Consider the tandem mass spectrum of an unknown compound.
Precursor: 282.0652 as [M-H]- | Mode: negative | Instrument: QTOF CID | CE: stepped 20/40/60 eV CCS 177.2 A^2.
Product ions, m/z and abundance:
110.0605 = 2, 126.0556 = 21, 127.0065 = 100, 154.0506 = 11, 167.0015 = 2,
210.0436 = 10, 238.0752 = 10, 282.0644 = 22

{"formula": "C12H14ClN3O3", "name": "1-{[(5-chloropyridin-2-yl)carbamoyl]methyl}pyrrolidine-2-carboxylic acid", "smiles": "O=C(CN1CCCC1C(=O)O)Nc1ccc(Cl)cn1"}
